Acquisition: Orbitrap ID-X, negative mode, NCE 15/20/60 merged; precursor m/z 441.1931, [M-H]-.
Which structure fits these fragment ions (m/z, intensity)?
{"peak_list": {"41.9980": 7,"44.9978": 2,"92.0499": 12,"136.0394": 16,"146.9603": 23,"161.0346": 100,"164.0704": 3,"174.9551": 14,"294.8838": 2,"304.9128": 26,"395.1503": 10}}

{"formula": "C26H26N4O3", "smiles": "CCOC(=O)c1ccccc1NC(=O)NCC(c1cccnc1)c1cn(C)c2ccccc12", "name": "ETHYL 2-({[2-(1-METHYL-1H-INDOL-3-YL)-2-(PYRIDIN-3-YL)ETHYL]CARBAMOYL}AMINO)BENZOATE"}
